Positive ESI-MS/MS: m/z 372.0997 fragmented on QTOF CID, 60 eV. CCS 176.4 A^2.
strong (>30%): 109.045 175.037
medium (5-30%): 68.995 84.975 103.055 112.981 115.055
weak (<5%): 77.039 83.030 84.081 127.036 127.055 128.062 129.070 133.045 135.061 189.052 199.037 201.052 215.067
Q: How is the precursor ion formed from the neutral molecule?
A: [M+H]+
Q: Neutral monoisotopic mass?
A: 371.0915
Q: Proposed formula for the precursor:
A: C16H17F3N3O2S+
Q: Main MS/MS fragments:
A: 175.037 C8H6F3O+; 115.055 C9H7+; 103.055 C8H7+
Q: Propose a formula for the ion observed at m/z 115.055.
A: C9H7+
Q: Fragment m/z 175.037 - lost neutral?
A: C8H11N3OS
Q: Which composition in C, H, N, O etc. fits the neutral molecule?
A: C16H16F3N3O2S
Q: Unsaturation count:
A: 9
Q: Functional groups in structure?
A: amide; benzene ring; pyrrolidine; trifluoromethyl
Q: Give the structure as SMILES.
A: CC1(Cc2ccc(OC(F)(F)F)cc2)CCCN1C(=O)c1csnn1
